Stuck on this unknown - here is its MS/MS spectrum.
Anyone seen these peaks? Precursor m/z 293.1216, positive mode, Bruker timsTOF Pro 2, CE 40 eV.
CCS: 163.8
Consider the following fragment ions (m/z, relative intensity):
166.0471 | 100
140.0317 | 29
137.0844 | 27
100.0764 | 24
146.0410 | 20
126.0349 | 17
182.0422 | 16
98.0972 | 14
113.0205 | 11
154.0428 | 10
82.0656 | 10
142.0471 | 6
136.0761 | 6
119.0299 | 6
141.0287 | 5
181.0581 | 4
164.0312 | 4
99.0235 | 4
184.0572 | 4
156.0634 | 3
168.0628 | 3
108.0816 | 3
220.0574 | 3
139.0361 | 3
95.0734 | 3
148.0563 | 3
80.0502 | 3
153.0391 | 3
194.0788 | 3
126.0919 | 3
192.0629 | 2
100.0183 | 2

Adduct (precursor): [M+H]+. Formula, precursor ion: C14H15F2N4O+. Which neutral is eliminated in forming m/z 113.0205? C8H12N4O. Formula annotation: C14H14F2N4O. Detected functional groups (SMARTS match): lactam; benzene ring; aryl fluoride. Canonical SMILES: O=C1CCCCN1Cc1cn(-c2cccc(F)c2F)nn1.
